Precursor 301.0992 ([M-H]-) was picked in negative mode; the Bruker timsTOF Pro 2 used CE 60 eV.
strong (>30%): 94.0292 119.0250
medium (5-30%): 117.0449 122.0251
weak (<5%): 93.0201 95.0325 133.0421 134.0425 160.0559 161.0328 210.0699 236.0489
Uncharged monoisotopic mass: 302.1067. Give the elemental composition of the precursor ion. C16H14FN2O3-. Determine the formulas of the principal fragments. 122.0251 C6H4NO2-, 119.0250 C6H3N2O-, 94.0292 C5H4NO-. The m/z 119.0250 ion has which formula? C6H3N2O-. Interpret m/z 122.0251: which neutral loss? C10H10FNO. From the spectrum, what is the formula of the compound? C16H15FN2O3. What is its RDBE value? 10. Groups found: amide, phenol, alcohol, benzene ring, pyridine, pyrrolidine, aryl fluoride. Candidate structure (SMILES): C1C(O)CN(C(=O)c2ncccc2O)C1c1ccc(F)cc1. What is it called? 2-[2-(4-fluorophenyl)-4-hydroxypyrrolidine-1-carbonyl]pyridin-3-ol.
